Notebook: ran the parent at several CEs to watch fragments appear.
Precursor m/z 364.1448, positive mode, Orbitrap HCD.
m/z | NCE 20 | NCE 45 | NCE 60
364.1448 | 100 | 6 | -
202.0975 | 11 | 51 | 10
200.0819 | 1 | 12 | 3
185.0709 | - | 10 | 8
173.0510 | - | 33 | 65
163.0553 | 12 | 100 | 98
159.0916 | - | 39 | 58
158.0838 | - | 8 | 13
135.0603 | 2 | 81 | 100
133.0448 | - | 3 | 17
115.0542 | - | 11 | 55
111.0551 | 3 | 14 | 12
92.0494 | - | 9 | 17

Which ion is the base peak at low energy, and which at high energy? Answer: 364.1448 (C21H19FN3O2+) and 135.0603 (C9H8F+), respectively.
adduct	[M+H]+
fragments	202.0975 C11H12N3O+; 200.0819 C11H10N3O+; 185.0709 C11H9N2O+; 163.0553 C10H8FO+; 159.0916 C10H11N2+; 158.0838 C10H10N2+; 135.0603 C9H8F+; 133.0448 C9H6F+
formula	C21H18FN3O2
smiles	Cc1ccnc(Oc2ccc(NC(=O)C3CC3c3ccc(F)cc3)cc2)n1
